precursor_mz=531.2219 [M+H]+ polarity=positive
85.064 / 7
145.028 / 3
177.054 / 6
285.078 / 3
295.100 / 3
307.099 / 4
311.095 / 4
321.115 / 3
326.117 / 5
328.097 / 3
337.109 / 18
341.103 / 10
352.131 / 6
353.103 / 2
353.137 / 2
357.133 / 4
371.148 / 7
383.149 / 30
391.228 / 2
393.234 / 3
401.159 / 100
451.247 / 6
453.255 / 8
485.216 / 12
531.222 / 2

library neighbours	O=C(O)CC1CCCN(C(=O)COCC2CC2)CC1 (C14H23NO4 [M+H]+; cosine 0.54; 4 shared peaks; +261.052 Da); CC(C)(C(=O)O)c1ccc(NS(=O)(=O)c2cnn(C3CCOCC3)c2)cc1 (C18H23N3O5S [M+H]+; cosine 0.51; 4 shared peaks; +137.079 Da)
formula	C28H34O10
fragments	485.216 C27H33O8+; 401.159 C22H25O7+; 383.149 C22H23O6+; 371.148 C21H23O6+; 352.131 C21H20O5+; 145.028 C9H5O2+; 85.064 C5H9O+
np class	Shikimates and Phenylpropanoids; Lignans
smiles	CC1Cc2cc3c(c4c2-c2c(cc(OC)c(OC)c2OC)C(OC(=O)C(C)(O)C(C)CO4)C1(C)O)OCO3
name	Gomisin D
main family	Schisandraceae
instrument	Orbitrap ID-X
collision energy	NCE 15/20/30/60 merged
